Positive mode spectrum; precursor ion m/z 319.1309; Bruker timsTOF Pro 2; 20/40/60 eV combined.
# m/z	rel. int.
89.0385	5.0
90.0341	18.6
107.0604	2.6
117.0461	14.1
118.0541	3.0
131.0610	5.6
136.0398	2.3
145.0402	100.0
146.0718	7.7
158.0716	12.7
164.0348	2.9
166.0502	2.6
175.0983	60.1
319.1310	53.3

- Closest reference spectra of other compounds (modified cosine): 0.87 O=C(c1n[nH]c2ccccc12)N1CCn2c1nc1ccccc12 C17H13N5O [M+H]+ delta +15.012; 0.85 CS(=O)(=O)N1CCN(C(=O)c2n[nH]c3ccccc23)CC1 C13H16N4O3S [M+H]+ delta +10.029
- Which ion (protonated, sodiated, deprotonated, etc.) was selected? [M+H]+
- neutral_monoisotopic_mass: 318.1229
- Which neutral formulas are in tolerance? C17H14N6O (+2.2 ppm), C13H22ClF3O3 (+8.4 ppm), C9H21ClF2N6S (+9.8 ppm); 56 CHNOPSFCl formulas within 10 ppm
- Formula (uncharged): C17H14N6O
- What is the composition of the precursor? C17H15N6O+
- Annotate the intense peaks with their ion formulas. 175.0983 C9H11N4+, 158.0716 C9H8N3+, 146.0718 C8H8N3+, 145.0402 C8H5N2O+, 117.0461 C7H5N2+, 90.0341 C6H4N+
- Connectivity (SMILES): O=C(NCc1ccnc(-n2cccn2)c1)c1n[nH]c2ccccc12
